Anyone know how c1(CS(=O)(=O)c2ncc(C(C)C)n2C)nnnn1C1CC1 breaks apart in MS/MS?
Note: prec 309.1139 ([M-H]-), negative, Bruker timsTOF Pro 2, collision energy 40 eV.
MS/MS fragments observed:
major (30-100%): 108.0691; 109.0771; 123.0926; 186.1033; 266.0972
moderate (5-30%): 109.0403; 124.0648; 135.0924; 145.0871; 147.0919; 160.0889; 172.0880; 173.0389; 174.1048; 184.0298; 185.0392; 187.0578; 199.0545; 225.0656; 226.0646
